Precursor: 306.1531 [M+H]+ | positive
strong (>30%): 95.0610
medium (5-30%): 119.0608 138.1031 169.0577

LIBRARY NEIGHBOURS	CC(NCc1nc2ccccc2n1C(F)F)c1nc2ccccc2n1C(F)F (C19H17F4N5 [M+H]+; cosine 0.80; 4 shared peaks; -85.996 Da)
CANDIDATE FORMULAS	C15H17F2N5 (+2.0 ppm), C11H22F3NO5 (+2.7 ppm), C11H23ClF3N3O (-7.7 ppm), C14H27NO2S2 (-8.2 ppm), C8H22F2N5O3P (+9.8 ppm); 23 CHNOPSFCl formulas within 10 ppm
FORMULA	C15H17F2N5
FRAGMENTS	169.0577 C8H7F2N2+, 138.1031 C7H12N3+, 95.0610 C5H7N2+
GROUPS	secondary amine, benzene ring, imidazole, pyrazole
SMILES	CC(NCc1cnn(C)c1)c1nc2ccccc2n1C(F)F
INSTRUMENT	Bruker timsTOF Pro 2
COLLISION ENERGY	stepped 20/40/60 eV
CCS	164.4
